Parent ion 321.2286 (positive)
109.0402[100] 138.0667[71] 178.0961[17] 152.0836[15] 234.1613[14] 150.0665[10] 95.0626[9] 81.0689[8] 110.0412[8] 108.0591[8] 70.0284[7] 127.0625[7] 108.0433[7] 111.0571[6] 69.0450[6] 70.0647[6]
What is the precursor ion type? [M+H]+. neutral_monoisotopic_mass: 320.2212. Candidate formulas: C17H28N4O2 (+0.3 ppm), C17H36OS2 (+1.8 ppm), C12H29ClN8 (+3.0 ppm), C15H33N2O3P (-4.9 ppm), C16H33ClN2O2 (-5.4 ppm); 12 CHNOPSFCl formulas within 10 ppm. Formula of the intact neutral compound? C17H28N4O2. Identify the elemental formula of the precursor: C17H29N4O2+. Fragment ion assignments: 152.0836 C7H10N3O+, 138.0667 C6H8N3O+, 109.0402 C5H5N2O+. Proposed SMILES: COc1ccnc(N2CCC(CCCN3CCOCC3)CC2)n1. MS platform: Bruker timsTOF Pro 2. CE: 60 eV. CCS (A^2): 184.2.
